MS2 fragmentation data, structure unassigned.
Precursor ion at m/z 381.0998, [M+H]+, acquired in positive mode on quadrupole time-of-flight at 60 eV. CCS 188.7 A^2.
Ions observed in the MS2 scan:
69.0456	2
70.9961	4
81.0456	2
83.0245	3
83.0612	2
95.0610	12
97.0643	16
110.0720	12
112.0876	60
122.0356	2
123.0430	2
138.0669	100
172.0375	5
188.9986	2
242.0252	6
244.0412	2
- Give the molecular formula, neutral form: C17H15F3N4OS
- Proposed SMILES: c1sc(-c2ccc(C(F)(F)F)cc2)nc1CC(=O)Nc1cc(C)nn1C
- Best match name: N-(1,3-dimethyl-1H-pyrazol-5-yl)-2-{2-[4-(trifluoromethyl)phenyl]-1,3-thiazol-4-yl}acetamide
